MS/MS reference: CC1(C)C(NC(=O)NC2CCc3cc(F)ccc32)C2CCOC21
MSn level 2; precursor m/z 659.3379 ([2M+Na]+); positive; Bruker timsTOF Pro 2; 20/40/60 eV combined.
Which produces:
341.1636	1000
137.0724	133
Collision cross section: 252.4
